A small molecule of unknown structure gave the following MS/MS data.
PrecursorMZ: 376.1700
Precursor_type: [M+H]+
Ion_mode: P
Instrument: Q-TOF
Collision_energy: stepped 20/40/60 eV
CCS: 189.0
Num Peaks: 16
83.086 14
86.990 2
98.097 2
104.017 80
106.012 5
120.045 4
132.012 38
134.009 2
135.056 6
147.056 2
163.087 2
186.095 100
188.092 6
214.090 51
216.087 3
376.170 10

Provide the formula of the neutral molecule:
C19H25N3O3S
Compound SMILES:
CCOc1ccccc1-c1noc(CSCC(=O)NC2CCCCC2)n1
